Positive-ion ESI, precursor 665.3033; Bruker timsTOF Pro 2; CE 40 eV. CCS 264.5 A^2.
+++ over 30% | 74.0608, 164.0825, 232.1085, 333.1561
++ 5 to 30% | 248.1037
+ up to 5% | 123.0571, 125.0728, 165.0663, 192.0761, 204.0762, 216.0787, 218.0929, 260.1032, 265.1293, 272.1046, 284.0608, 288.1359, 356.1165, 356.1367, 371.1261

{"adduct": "[2M+H]+", "neutral_mass": "332.1485", "formula": "C16H20N4O4", "smiles": "C(Oc1ccc(NC(=O)C(N)COC)cc1)c1noc(C2CC2)n1"}
